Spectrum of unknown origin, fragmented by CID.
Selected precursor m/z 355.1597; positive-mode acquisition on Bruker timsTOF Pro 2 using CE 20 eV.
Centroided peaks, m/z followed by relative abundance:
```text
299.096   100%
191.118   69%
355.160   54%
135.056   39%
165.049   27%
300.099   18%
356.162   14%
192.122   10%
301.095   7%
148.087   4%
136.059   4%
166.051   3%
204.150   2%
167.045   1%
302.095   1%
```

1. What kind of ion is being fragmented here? [M+H]+
2. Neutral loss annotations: C4H8 (butene) to 299.096
3. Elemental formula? C19H22N4OS
4. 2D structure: CN(C(=O)c1cc(C2CC2)n(C(C)(C)C)n1)c1nc2ccccc2s1
5. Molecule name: N-(1,3-benzothiazol-2-yl)-1-tert-butyl-5-cyclopropyl-N-methyl-1H-pyrazole-3-carboxamide
